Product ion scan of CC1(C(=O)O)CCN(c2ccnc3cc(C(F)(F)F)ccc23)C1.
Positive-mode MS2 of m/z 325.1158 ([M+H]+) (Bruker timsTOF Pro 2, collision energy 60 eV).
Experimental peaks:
  129.058	6 <C9H7N+>
  155.061	4
  156.069	24 <C10H8N2+>
  178.047	9 <C10H6F2N+>
  196.038	3 <C10H5F3N+>
  197.044	22 <C10H6F3N+>
  198.053	24 <C10H7F3N+>
  205.058	4 <C11H7F2N2+>
  211.061	7
  212.063	5
  213.064	6 <C10H8F3N2+>
  223.051	3
  224.056	35 <C11H7F3N2+>
  225.064	100 <C11H8F3N2+>
  236.065	2
  237.065	5 <C12H8F3N2+>
  239.079	3 <C12H10F3N2+>
  251.080	3 <C13H10F3N2+>
  279.111	3 <C15H14F3N2+>
  325.116	4 <C16H16F3N2O2+>
